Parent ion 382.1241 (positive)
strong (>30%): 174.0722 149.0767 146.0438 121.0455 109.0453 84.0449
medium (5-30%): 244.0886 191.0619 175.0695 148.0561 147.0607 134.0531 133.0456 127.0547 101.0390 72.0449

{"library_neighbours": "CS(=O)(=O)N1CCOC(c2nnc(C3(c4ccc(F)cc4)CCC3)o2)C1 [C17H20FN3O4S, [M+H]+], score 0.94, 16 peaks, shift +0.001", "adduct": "[M+H]+", "formula": "C17H20FN3O4S", "fragments": "244.0886 C13H11FN3O+, 149.0767 C10H10F+, 121.0455 C8H6F+, 109.0453 C7H6F+, 84.0449 C4H6NO+", "smiles": "c1c(F)cccc1C1(c2nnc(C3CN(S(C)(=O)=O)CCO3)o2)CCC1", "instrument": "Bruker timsTOF Pro 2", "collision_energy": "60 eV", "ccs": "183.6"}
